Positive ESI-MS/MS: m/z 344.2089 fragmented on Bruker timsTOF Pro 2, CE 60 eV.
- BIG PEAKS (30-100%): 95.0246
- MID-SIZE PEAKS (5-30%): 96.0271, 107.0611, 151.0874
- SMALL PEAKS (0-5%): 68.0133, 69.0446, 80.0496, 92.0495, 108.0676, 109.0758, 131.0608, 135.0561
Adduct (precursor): [M+H]+. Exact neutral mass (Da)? 343.2008. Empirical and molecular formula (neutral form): C18H25N5O2. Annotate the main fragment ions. 151.0874 C8H11N2O+; 107.0611 C6H7N2+; 95.0246 C4H3N2O+. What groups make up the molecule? amide; urea; benzene ring; pyrazole. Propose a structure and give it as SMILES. O=C(Nc1ccc(NC(=O)c2cnn(CC(C)C)c2)cc1)NC(C)C. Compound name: 1-(2-methylpropyl)-N-(4-{[(propan-2-yl)carbamoyl]amino}phenyl)-1H-pyrazole-4-carboxamide.
